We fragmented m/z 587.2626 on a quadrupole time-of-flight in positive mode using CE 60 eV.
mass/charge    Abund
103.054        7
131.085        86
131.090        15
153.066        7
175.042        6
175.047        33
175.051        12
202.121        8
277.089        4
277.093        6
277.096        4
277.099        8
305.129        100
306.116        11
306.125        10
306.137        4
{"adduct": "[2M+Na]+", "formula": "C17H18N2O2", "precursor_ion": "C34H36N4NaO4+", "groups": "amide; benzene ring", "smiles": "O=C(NC1(c2ccccc2)CCC1)c1cc(C2CC2)on1", "name": "5-cyclopropyl-N-(1-phenylcyclobutyl)-1,2-oxazole-3-carboxamide"}
